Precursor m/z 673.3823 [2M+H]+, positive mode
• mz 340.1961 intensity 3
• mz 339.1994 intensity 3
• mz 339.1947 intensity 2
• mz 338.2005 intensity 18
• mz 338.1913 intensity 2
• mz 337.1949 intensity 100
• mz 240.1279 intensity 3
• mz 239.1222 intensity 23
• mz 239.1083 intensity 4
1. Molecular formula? C18H28N2O2S
2. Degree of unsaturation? 6
3. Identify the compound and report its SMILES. C(CNC(=O)C1CCN(C(=O)CC(C)(C)C)CC1)c1cccs1
4. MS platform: Bruker timsTOF Pro 2
5. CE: 40 eV
6. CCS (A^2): 271.6
